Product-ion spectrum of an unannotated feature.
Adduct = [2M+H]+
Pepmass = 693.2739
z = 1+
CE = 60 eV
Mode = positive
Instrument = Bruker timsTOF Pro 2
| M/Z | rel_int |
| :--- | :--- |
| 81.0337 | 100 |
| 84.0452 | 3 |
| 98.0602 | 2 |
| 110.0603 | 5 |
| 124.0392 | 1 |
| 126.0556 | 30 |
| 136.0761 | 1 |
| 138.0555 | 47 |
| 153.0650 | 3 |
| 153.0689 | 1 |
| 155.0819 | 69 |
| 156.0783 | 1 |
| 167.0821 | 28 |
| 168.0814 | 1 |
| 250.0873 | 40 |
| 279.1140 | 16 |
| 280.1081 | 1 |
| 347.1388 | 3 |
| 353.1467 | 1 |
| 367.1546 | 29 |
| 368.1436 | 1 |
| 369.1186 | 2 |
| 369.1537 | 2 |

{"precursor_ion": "C36H39F2N4O8+", "fragments": "155.0819 C7H11N2O2+; 138.0555 C7H8NO2+; 81.0337 C5H5O+", "formula": "C18H19FN2O4", "smiles": "O=C(NCCOc1cccc(F)c1)C1CC(=O)N(Cc2ccco2)C1"}
